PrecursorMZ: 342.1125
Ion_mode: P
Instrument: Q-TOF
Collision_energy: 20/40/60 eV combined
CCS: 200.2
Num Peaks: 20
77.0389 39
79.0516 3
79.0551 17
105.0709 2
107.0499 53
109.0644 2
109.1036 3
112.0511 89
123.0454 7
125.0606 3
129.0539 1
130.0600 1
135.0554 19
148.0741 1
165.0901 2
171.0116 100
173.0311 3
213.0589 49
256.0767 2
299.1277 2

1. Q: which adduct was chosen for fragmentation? [M+H]+
2. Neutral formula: C14H19N3O5S
3. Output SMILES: Cc1cc(S(=O)(=O)NCCc2nc(=O)o[nH]2)ccc1OC(C)C
4. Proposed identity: 3-methyl-N-[2-(5-oxo-2,5-dihydro-1,2,4-oxadiazol-3-yl)ethyl]-4-(propan-2-yloxy)benzene-1-sulfonamide
